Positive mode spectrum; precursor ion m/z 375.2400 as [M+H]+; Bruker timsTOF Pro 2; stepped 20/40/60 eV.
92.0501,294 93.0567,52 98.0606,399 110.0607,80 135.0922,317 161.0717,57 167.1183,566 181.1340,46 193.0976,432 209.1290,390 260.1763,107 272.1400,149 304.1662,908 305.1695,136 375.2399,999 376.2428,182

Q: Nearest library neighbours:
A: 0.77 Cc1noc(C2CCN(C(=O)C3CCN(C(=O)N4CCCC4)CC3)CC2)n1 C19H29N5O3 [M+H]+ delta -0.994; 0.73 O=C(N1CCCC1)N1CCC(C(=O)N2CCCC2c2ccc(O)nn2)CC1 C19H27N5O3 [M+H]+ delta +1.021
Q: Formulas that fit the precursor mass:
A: C20H30N4O3 (+2.5 ppm), C10H28F2N10O3 (+3.6 ppm), C20H38O2S2 (+3.7 ppm), C17H32ClFN6 (-9.0 ppm), C19H35ClF4 (-9.7 ppm); 32 CHNOPSFCl formulas within 10 ppm
Q: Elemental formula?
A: C20H30N4O3
Q: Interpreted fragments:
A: 304.1662 C16H22N3O3+; 272.1400 C15H18N3O2+; 209.1290 C11H17N2O2+; 193.0976 C10H13N2O2+; 167.1183 C9H15N2O+; 135.0922 C8H11N2+; 98.0606 C5H8NO+; 92.0501 C6H6N+
Q: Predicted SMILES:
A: C1CCN(C(=O)N2CCC(C(=O)N(CCOC)Cc3ccccn3)CC2)C1
